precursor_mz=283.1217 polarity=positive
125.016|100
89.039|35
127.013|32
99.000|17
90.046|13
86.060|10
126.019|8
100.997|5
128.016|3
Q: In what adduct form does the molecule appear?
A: [M+H]+
Q: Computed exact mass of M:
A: 282.1135
Q: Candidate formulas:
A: C12H24ClO3P (-2.6 ppm), C14H19ClN2O2 (+3.3 ppm), C10H17F3N4S (+6.5 ppm); 27 CHNOPSFCl formulas within 10 ppm
Q: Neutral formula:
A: C14H19ClN2O2
Q: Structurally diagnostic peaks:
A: 125.016 = chlorobenzyl
Q: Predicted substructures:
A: amide; secondary amine; benzene ring; morpholine; aryl chloride
Q: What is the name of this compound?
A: N-[(2-chlorophenyl)methyl]-N-ethylmorpholine-2-carboxamide
Q: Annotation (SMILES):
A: C(C)N(Cc1ccccc1Cl)C(=O)C1CNCCO1
Q: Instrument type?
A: Bruker timsTOF Pro 2
Q: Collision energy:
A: 60 eV
Q: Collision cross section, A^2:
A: 164.2
